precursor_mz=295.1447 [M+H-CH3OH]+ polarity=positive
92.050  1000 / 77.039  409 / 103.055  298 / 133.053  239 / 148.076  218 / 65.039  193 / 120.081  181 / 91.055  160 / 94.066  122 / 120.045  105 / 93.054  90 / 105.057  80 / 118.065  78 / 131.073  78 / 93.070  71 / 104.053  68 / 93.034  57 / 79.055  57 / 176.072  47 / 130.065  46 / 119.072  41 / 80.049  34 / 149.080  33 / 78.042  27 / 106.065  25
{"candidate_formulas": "C19H22N2O3 (+1.8 ppm), C9H20F2N8O3 (+3.1 ppm), C16H26N2O3S (-8.5 ppm); 38 CHNOPSFCl formulas within 10 ppm", "formula": "C19H22N2O3", "smiles": "CCC(=O)Nc1cccc(C(=O)Nc2cccc(C(C)OC)c2)c1", "instrument": "Bruker timsTOF Pro 2", "collision_energy": "60 eV", "ccs": "177.5"}
